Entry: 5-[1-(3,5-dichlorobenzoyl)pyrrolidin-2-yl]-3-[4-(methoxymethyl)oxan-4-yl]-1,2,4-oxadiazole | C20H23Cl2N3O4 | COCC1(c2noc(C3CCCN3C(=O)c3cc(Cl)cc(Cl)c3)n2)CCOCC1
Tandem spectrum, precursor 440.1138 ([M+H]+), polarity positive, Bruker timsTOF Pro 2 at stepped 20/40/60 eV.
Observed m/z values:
440.1141:59 270.0085:50 242.0139:466 172.9560:999 171.1134:240 144.9612:128
Collision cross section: 204.6
